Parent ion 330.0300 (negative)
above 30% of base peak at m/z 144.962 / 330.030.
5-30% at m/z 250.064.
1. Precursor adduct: [M-H]-
2. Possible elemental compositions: C13H15ClNO5P (-1.1 ppm), C14H15Cl2NO4 (-1.6 ppm), C8H12F2N3O7P (-2.5 ppm), C12H13NO8S (+3.3 ppm), C15H10ClF4NO (-4.3 ppm); 89 CHNOPSFCl formulas within 10 ppm
3. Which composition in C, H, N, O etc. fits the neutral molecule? C14H15Cl2NO4
4. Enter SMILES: c1(C(=O)N(CC(=O)O)C2CCOCC2)cc(Cl)ccc1Cl
5. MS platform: Bruker timsTOF Pro 2
6. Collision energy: 20 eV
7. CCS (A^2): 173.7
